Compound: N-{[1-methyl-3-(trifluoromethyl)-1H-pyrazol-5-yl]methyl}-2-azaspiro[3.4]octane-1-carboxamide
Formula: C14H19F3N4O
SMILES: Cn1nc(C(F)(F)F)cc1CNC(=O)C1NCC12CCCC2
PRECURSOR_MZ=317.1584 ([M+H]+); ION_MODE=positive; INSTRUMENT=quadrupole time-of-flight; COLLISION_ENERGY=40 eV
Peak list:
strong (>30%): 163.0488 [C6H6F3N2+] 110.0972 [C7H12N+]
medium (5-30%): 109.0654 [C7H9O+] 95.0862 [C7H11+] 79.0547 [C6H7+] 77.0391 [C6H5+]
weak (<5%): 93.0705 81.0705 [C6H9+] 138.0923 [C8H12NO+]
Ion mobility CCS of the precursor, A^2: 175.6
